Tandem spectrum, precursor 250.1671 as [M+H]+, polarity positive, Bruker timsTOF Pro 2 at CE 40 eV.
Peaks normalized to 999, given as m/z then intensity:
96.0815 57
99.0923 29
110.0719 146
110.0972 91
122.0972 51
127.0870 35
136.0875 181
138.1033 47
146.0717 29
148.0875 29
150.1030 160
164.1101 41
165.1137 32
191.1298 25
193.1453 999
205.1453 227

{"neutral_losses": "CH3NO (formamide (or NH3 + CO)) to 205.1453", "formula": "C12H19N5O", "rdbe": "6", "smiles": "n1[nH]c(C)nc1C1CCCN(C2CCNC2=O)C1"}
